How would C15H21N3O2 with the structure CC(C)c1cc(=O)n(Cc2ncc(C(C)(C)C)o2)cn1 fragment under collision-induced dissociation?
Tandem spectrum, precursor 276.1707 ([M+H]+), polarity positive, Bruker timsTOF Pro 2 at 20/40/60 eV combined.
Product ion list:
strong (>30%): 96.081 [C6H10N+] 138.093 [C8H12NO+]
medium (5-30%): 68.050 79.054 81.058 [C5H7N+] 94.066 [C6H8N+] 276.171 [C15H22N3O2+]
